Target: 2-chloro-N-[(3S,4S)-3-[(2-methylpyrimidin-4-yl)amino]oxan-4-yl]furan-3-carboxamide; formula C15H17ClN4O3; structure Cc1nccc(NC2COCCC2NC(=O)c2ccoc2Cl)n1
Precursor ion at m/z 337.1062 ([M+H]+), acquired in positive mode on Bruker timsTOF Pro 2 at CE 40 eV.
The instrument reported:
**High (30-100%)** 110.0718 [C5H8N3+] 122.0720 [C6H8N3+] 128.9743 [C5H2ClO2+] 164.0825 [C8H10N3O+] 192.1137 [C10H14N3O+]
**Mid (5-30%)** 83.0499 [C5H7O+] 95.0611 [C5H7N2+] 109.0765 136.0874 [C7H10N3+] 162.1031 [C9H12N3+] 174.1032 [C10H12N3+] 283.1199 [C15H15N4O2+] 337.1070 [C15H18ClN4O3+]
**Low (0-5%)** 82.0655 [C5H8N+] 86.9641 93.0454 [C5H5N2+] 111.0558 [C5H7N2O+] 134.0724 201.0777 [C10H9N4O+] 296.0816
